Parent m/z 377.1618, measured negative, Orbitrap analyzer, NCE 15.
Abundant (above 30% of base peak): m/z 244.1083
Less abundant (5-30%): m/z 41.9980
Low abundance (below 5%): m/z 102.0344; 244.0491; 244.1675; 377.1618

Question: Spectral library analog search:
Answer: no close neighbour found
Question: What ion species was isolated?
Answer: [M-H]-
Question: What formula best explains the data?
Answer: C21H22N4O3
Question: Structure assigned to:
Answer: Finerenone
Question: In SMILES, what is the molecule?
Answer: CCOc1ncc(C)c2c1C(c1ccc(C#N)cc1OC)C(C(N)=O)=C(C)N2
